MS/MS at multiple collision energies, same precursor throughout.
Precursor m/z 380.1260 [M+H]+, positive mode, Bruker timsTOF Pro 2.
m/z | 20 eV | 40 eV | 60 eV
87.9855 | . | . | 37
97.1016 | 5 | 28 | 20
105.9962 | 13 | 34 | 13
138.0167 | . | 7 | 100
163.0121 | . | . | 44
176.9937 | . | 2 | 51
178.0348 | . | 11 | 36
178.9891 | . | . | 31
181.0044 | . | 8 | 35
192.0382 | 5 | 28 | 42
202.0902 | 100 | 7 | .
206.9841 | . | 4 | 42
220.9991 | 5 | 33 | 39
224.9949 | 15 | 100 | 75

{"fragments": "224.9949 C6H4F3N2O2S+, 220.9991 C7H4F3N2OS+, 206.9841 C6H2F3N2OS+, 202.0902 C9H16NO2S+, 178.9891 C5H2F3N2S+, 163.0121 C5H2F3N2O+, 105.9962 C2H4NO2S+, 97.1016 C7H13+", "formula": "C15H20F3N3O3S", "smiles": "c1(CS(=O)CC(=O)NC2CCC(C)CC2)nc(O)cc(C(F)(F)F)n1", "name": "2-{[4-hydroxy-6-(trifluoromethyl)pyrimidin-2-yl]methanesulfinyl}-N-(4-methylcyclohexyl)acetamide"}
